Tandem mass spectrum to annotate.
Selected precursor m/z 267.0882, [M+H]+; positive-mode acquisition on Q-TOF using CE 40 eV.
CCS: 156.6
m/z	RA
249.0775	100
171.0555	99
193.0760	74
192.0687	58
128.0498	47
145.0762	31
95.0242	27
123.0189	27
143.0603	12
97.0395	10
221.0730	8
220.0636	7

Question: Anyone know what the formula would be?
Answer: C14H10N4O2
Question: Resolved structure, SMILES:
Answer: c1ccc2cccc(NC(=O)c3ccc(=O)[nH]n3)c2n1
